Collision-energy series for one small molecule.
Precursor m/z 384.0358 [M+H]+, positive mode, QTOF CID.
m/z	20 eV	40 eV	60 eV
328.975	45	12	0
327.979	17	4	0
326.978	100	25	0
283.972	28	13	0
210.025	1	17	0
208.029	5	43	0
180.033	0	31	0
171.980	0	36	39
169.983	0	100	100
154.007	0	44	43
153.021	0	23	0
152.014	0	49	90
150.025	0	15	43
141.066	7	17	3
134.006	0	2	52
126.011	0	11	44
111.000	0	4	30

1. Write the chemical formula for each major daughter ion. 326.978 C11H8ClN4O2S2+; 283.972 C10H7ClN3OS2+; 141.066 C6H9N2O2+; 126.011 C6H5ClN+; 111.000 C6H4Cl+
2. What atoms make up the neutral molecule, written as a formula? C14H14ClN5O2S2
3. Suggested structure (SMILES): C=CCNC(=O)NC(=O)CSc1nnc(Nc2ccccc2Cl)s1
